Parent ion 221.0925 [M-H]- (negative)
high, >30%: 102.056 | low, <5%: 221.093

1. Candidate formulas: C6H15ClN6O (+0.9 ppm), C9H16F2N2S (-2.0 ppm), C11H14N2O3 (-3.0 ppm), C11H17ClF2 (+4.9 ppm)
2. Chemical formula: C11H14N2O3
3. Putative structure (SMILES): CC(C)(NC(=O)Nc1ccccc1)C(=O)O
4. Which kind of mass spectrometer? Orbitrap ID-X
5. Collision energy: merged NCE 15/20/60
